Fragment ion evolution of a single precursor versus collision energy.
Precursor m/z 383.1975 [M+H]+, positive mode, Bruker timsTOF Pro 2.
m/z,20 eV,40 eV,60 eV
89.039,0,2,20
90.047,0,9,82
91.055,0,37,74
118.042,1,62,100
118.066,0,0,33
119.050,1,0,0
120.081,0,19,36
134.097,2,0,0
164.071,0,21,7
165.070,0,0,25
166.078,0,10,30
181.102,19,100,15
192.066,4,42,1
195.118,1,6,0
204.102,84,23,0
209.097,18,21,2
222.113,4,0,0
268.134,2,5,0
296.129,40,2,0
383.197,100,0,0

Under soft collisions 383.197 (C22H27N2O4+) leads; under hard collisions 118.042 (C8H6O+) leads.
Fragments	296.129 C18H18NO3+, 209.097 C15H13O+, 204.102 C12H14NO2+, 192.066 C10H10NO3+, 164.071 C9H10NO2+, 120.081 C8H10N+, 118.066 C8H8N+, 118.042 C8H6O+
Formula	C22H26N2O4
Smiles	O=C(O)CN(CCc1ccccc1)C(=O)c1ccc(CN2CCOCC2)cc1
Name	2-(1-{4-[(morpholin-4-yl)methyl]phenyl}-N-(2-phenylethyl)formamido)acetic acid
